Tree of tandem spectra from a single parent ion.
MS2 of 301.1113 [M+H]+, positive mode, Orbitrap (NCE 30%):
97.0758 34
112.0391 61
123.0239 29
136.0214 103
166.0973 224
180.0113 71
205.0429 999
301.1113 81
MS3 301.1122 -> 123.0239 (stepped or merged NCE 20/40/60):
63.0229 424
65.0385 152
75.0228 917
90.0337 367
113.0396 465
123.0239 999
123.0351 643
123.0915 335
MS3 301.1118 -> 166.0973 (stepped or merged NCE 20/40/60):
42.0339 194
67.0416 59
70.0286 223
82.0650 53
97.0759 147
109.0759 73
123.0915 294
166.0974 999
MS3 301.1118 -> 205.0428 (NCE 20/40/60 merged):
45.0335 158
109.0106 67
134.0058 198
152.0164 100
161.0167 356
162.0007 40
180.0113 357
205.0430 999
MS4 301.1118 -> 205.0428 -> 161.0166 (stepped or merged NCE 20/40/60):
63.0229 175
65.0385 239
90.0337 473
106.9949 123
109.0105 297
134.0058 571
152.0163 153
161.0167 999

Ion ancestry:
C15H17N4OS+ -(C7H5NS)-> C8H12N3O+
C15H17N4OS+ -(C5H8N2)-> C10H9N2OS+ -(C2H4O)-> C8H5N2S+
What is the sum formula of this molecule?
C15H16N4OS
Structure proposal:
c1c(C)nn(CCNC(=O)c2nc3ccccc3s2)c1C
